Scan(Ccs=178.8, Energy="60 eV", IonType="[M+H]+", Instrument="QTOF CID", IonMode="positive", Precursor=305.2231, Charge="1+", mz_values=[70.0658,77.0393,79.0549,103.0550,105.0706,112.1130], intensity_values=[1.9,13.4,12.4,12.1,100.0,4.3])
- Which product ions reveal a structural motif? 77.0393 = phenyl
- Composition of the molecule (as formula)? C18H28N2O2
- Index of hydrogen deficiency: 6
- Which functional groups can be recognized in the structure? amide, tertiary amine, benzene ring
- Structure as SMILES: Cc1ccccc1CNC(=O)CN(C(C)C)C1CCOCC1
